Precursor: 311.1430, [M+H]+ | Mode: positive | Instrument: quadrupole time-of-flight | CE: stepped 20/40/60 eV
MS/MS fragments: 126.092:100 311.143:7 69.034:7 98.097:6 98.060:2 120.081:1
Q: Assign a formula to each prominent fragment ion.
126.092 C7H12NO+; 98.097 C6H12N+; 69.034 C4H5O+
Calculated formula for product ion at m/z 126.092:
C7H12NO+
Predicted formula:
C15H22N2O3S
Functional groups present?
lactam, aniline nitrogen, benzene ring
What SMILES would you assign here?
CCS(=O)(=O)c1ccc(NC(C)CN2CCCC2=O)cc1
